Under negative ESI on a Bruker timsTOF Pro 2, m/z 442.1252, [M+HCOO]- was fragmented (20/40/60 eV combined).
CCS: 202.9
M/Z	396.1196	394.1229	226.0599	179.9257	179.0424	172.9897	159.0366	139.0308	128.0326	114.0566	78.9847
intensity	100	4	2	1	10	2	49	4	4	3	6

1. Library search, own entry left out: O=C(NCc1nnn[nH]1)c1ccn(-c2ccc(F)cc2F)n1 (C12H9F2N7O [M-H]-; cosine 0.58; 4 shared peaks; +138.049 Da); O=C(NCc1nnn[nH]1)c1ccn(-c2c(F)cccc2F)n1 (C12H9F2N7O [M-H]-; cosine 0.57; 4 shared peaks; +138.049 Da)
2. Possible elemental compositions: C18H21F2N3O3S (-0.4 ppm), C18H24ClF4NS (+4.0 ppm), C16H15N9O4 (+5.8 ppm); 148 CHNOPSFCl formulas within 10 ppm
3. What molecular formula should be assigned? C18H21F2N3O3S
4. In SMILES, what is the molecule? CS(=O)(=O)CC1CCC(NC(=O)c2ccn(-c3ccc(F)cc3F)n2)CC1
5. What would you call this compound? 1-(2,4-difluorophenyl)-N-[4-(methanesulfonylmethyl)cyclohexyl]-1H-pyrazole-3-carboxamide
